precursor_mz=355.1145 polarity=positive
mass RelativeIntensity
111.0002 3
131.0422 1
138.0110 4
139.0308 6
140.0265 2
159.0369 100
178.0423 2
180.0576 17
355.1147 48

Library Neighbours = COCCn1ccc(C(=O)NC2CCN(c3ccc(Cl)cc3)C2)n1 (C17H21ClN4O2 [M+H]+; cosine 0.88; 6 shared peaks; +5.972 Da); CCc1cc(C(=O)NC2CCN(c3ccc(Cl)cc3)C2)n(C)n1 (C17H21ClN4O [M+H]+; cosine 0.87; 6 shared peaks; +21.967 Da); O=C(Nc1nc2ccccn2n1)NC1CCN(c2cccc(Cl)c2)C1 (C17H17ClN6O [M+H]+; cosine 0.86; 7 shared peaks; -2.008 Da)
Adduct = [M+H]+
Neutral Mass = 354.1059
Formula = C16H17ClF2N4O
Precursor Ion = C16H18ClF2N4O+
Smiles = n1(C)cc(C(=O)NC2CCN(c3ccc(Cl)cc3)C2)c(C(F)F)n1
Instrument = Bruker timsTOF Pro 2
Collision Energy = 20/40/60 eV combined
Ccs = 182.5
